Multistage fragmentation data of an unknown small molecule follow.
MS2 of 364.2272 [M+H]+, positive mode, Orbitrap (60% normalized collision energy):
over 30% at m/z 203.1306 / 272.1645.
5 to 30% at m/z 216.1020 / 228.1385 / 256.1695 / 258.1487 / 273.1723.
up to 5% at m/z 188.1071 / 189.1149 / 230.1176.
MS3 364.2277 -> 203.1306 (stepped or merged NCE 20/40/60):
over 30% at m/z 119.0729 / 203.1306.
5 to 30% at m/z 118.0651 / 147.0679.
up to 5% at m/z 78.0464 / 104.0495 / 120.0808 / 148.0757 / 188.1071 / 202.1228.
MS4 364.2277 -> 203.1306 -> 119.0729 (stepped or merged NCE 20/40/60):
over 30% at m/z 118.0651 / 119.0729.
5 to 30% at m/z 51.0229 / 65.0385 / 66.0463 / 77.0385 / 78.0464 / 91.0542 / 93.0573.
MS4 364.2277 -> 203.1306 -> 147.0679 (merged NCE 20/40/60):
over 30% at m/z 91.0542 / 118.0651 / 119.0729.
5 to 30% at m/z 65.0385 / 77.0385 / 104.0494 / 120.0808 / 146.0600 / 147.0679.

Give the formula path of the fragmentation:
C24H30NO2+ -(C11H13O)-> C13H17NO+ -(C5H8O)-> C8H9N+
C24H30NO2+ -(C11H13O)-> C13H17NO+ -(C4H8)-> C9H9NO+
State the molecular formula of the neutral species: C24H29NO2. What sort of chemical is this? Quinolines and derivatives / Benzoquinolines. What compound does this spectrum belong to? 9-Benzyl-3,3,6,6-tetramethyl-3,4,6,7,9,10-hexahydro-1,8(2H,5H)-acridinedione. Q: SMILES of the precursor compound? CC1(C)CC(=O)C2=C(C1)NC1=C(C(=O)CC(C)(C)C1)C2Cc1ccccc1.
